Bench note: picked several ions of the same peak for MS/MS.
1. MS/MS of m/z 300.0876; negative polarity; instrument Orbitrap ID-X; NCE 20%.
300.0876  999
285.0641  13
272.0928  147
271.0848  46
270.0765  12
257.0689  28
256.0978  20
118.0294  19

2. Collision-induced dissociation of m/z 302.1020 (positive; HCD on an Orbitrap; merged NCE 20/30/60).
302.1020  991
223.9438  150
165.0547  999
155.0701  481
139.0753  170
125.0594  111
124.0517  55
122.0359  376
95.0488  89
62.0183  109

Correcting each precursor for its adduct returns 301.0949 from 300.0876 as [M-H]-, 301.0947 from 302.1020 as [M+H]+.
formula	C16H15NO5
fragments	from the [M-H]- precursor, 272.0928 C15H14NO4-; 271.0848 C15H13NO4-
smiles	COc1cc(OC)cc(C(=O)Nc2ccc3c(c2)OCO3)c1
